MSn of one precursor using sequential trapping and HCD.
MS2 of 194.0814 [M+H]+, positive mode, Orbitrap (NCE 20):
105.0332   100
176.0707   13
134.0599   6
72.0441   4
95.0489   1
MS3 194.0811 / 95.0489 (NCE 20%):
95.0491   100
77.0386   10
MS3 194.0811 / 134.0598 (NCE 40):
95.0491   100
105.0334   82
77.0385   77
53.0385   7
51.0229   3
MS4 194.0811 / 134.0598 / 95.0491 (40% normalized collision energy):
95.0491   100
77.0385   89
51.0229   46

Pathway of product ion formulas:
C10H12NO3+, minus C2H4O2 gives C8H8NO+, minus C2HN gives C6H7O+
FORMULA: C10H11NO3
SMILES: O=C(NCCC(=O)O)c1ccccc1
NAME: Betamipron
